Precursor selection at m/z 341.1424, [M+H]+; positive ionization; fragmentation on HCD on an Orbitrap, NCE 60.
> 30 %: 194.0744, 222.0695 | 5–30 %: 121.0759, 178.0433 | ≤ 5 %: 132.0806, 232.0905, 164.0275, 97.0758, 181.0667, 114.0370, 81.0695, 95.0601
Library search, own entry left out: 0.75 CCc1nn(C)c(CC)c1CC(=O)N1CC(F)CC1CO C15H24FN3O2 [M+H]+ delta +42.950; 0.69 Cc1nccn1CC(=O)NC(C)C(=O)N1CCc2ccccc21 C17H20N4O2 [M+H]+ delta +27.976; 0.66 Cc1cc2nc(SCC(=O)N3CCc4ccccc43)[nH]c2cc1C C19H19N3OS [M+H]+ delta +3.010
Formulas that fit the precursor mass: C16H22FN2O3P (-0.2 ppm), C7H20ClF3N8O2 (+0.4 ppm), C18H20N4OS (-1.9 ppm); 28 CHNOPSFCl formulas within 5 ppm
Provide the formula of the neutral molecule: C18H20N4OS
Annotate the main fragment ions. 222.0695 C10H12N3OS+, 194.0744 C9H12N3S+, 178.0433 C8H8N3S+
Suggested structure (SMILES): c12ccccc1N(C(=O)CSc1cc(N3CCCC3)ncn1)CC2
